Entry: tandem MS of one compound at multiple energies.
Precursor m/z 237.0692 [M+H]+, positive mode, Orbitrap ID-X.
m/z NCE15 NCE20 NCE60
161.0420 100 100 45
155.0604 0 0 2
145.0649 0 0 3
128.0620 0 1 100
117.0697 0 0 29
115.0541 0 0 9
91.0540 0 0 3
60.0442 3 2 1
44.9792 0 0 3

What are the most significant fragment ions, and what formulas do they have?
161.0420 C10H9S+
Molecular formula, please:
C11H12N2O2S
Assign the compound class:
Organoheterocyclic compounds > Benzothiophenes > 1-benzothiophenes
Inferred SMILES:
ON(C(N)=O)C(C)c1cc2ccccc2s1
Identified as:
Zileuton
